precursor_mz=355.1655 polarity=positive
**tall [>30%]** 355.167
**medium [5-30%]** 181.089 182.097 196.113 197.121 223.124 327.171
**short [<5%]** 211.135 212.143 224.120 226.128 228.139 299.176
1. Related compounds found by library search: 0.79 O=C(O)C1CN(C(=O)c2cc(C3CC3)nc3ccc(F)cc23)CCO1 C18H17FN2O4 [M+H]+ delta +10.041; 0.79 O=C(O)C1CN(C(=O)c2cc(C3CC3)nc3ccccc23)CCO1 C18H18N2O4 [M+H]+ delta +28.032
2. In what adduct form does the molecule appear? [M+H]+
3. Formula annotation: C20H22N2O4
4. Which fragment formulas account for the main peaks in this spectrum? 327.171 C19H23N2O3+, 223.124 C15H15N2+, 197.121 C14H15N+
5. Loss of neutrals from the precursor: CO (carbon monoxide) to 327.171
6. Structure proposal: c1c(C2CC2)nc2c(C)cc(C)cc2c1C(=O)N1CCOC(C(=O)O)C1
7. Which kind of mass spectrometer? Bruker timsTOF Pro 2
8. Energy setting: stepped 20/40/60 eV
9. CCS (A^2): 186.0
